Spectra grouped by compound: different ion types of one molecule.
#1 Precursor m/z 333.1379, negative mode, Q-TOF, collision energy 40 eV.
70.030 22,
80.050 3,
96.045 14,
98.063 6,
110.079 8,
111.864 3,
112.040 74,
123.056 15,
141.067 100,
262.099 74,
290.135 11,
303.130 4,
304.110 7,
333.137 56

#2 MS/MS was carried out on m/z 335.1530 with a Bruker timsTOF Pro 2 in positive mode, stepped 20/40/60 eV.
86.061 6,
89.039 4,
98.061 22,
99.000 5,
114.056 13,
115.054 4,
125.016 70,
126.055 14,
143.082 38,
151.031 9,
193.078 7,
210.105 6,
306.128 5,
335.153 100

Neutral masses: 334.1452 from 333.1379 as [M-H]-, 334.1457 from 335.1530 as [M+H]+.
FORMULA: C18H23ClN2O2
FRAGMENTS: from the [M+H]+ precursor, 143.082 C6H11N2O2+, 126.055 C6H8NO2+, 125.016 C7H6Cl+, 114.056 C5H8NO2+, 98.061 C5H8NO+
NAME: N-[3-(3-chlorophenyl)cyclohexyl]-6-oxopiperidine-3-carboxamide
SMILES: O=C1CCC(C(=O)NC2CCCC(c3cccc(Cl)c3)C2)CN1
